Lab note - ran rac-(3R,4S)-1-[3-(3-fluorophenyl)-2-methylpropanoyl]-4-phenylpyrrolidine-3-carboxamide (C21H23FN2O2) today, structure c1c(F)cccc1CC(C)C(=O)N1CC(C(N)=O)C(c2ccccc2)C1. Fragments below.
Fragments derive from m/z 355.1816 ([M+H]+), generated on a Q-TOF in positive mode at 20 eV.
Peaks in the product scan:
- high, over 30%: 191.119; 355.182 [C21H24FN2O2+]
- mid, 5 to 30%: 174.092; 137.077 [C9H10F+]; 338.156 [C21H21FNO2+]; 109.045 [C7H6F+]
Collision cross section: 180.8
